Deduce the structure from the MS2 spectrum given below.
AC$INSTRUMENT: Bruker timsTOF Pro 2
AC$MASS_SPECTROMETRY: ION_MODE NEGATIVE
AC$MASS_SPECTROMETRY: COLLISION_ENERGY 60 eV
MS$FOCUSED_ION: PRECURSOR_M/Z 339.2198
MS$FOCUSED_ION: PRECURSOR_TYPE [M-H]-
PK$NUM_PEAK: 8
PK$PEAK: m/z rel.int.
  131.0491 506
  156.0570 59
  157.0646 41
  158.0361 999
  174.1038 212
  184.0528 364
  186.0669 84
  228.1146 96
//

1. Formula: C20H28N4O
2. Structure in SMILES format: CC(C)n1ncc2ccc(NC(=O)C3CN(C4CCCCC4)C3)cc21
3. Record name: 1-cyclohexyl-N-[1-(propan-2-yl)-1H-indazol-6-yl]azetidine-3-carboxamide
